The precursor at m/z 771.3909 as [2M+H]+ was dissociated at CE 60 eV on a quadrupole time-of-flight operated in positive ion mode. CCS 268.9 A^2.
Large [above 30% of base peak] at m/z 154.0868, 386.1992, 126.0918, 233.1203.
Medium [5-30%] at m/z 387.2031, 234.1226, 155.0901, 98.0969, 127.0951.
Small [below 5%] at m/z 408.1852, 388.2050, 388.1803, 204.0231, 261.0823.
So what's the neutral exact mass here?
385.1914
Empirical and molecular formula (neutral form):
C20H24FN5O2
Precursor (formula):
C40H49F2N10O4+
Fragment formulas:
386.1992 C20H25FN5O2+, 154.0868 C8H12NO2+, 126.0918 C7H12NO+
SMILES:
C(c1cccc(F)c1)c1nnc2n1CCN(C(=O)CN1CCCCCC1=O)C2
